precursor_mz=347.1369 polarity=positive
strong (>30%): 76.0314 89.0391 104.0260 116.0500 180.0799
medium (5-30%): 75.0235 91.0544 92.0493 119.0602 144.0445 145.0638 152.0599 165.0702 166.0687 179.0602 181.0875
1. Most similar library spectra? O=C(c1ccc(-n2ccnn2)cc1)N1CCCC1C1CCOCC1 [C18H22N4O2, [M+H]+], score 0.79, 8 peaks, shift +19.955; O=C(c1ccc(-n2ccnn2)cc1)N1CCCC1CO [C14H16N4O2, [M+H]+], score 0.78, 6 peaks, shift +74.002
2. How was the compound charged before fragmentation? [M+H]+
3. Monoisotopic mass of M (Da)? 346.1291
4. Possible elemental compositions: C17H14N8O (+1.6 ppm), C11H24F2N4O2S2 (-3.6 ppm), C18H22ClF3O (-4.3 ppm), C14H23F4O3P (-7.1 ppm), C11H18F4N4O4 (+9.3 ppm); 79 CHNOPSFCl formulas within 10 ppm
5. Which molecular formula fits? C17H14N8O
6. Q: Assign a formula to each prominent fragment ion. 181.0875 C13H11N+; 180.0799 C13H10N+; 116.0500 C8H6N+; 92.0493 C6H6N+; 91.0544 C7H7+; 89.0391 C7H5+; 76.0314 C6H4+; 75.0235 C6H3+
7. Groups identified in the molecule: amide, benzene ring
8. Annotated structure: Cc1cc(NC(=O)c2ccc(-n3ccnn3)cc2)ccc1-n1cnnn1
9. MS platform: Bruker timsTOF Pro 2
10. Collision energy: 60 eV
11. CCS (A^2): 197.0
